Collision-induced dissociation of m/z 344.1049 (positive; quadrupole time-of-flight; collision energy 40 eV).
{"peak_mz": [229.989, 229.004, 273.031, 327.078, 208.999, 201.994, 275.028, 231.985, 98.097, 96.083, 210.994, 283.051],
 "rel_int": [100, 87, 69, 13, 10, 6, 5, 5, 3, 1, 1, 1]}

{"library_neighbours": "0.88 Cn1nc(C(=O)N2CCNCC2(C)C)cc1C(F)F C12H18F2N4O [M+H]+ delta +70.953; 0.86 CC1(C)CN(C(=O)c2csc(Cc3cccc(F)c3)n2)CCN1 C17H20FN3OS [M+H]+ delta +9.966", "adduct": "[M+H]+", "formula": "C15H16F3N3OS", "fragments": "327.078 C15H14F3N2OS+; 273.031 C11H8F3N2OS+; 229.989 C9H3F3NOS+; 229.004 C9H4F3N2S+; 201.994 C8H3F3NS+", "smiles": "c1ccc2sc(C(F)(F)F)nc2c1C(=O)N1CCNC(C)(C)C1"}
